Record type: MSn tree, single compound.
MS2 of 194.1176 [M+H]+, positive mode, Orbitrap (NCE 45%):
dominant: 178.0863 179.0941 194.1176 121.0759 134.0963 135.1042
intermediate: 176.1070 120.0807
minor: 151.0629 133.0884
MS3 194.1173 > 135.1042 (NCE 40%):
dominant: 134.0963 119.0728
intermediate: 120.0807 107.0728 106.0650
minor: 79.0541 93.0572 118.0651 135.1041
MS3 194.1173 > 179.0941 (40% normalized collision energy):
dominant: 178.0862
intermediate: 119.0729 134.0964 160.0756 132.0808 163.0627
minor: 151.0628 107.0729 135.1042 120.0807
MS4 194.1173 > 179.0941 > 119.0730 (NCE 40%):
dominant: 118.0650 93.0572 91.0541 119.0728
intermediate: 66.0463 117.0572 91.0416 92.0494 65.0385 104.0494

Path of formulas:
C11H16NO2+ -(C2H3O2)-> C9H13N+
C11H16NO2+ -(CH3)-> C10H13NO2+ -(C2H4O2)-> C8H9N+
Q: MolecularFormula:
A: C11H15NO2
Q: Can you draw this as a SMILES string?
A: CCc1nc(C(C)C)ccc1C(=O)O
